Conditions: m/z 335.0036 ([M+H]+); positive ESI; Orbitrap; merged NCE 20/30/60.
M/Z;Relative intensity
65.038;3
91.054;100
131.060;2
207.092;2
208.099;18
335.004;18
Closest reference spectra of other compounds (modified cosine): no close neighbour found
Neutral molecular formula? C14H11IN2
What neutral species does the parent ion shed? I (an iodine radical) to 208.099
Report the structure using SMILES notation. Ic1nn(Cc2ccccc2)c2ccccc12
Identified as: 1-benzyl-3-iodo-1H-indazole
